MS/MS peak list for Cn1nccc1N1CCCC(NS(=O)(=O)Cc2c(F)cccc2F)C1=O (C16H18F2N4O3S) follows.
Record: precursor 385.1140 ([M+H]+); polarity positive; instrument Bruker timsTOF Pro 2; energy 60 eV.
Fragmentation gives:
81.045 253; 82.053 317; 95.061 395; 99.056 159; 108.056 767; 109.077 209; 110.072 950; 122.072 1000; 123.080 602; 124.051 300; 127.036 841; 136.088 161
Ion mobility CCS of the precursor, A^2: 182.8
